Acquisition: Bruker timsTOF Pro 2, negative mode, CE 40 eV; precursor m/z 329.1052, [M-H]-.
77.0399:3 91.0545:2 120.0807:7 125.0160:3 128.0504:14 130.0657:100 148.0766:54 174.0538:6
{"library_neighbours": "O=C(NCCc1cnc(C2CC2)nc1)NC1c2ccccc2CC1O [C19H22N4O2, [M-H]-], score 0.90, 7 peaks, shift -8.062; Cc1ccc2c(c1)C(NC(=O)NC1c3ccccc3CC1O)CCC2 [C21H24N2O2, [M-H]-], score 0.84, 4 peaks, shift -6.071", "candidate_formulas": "C18H19ClN2O2 (-3.1 ppm), C12H24Cl2N2O4 (+3.5 ppm), C14H20FN2O4P (-6.0 ppm), C16H18N4O2S (-7.8 ppm); 65 CHNOPSFCl formulas within 10 ppm", "formula": "C18H19ClN2O2", "fragments": "174.0538 C10H8NO2-; 148.0766 C9H10NO-; 130.0657 C9H8N-; 128.0504 C9H6N-; 125.0160 C7H6Cl-; 120.0807 C8H10N-; 77.0399 C6H5-", "groups": "alcohol; urea; benzene ring; aryl chloride", "smiles": "c1ccc2c(c1)CC(O)C2NC(=O)NCc1ccc(Cl)c(C)c1"}
